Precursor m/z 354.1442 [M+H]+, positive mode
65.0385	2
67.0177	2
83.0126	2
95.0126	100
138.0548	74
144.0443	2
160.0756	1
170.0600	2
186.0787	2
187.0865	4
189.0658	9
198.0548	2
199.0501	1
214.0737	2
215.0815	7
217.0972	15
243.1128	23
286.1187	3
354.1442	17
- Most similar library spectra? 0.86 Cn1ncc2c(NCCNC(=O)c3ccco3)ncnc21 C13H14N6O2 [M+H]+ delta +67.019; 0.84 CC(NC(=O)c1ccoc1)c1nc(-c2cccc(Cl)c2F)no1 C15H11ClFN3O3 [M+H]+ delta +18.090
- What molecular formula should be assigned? C19H19N3O4
- Identify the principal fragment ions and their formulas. 243.1128 C14H15N2O2+; 217.0972 C12H13N2O2+; 189.0658 C10H9N2O2+; 138.0548 C7H8NO2+; 95.0126 C5H3O2+
- Annotated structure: CCOc1ccc(-c2ccc(=O)n(CCNC(=O)c3ccco3)n2)cc1
- Which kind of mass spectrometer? Orbitrap ID-X, MSn scans merged into one pseudo-MS2
- Which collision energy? NCE 20/30/40/60 merged
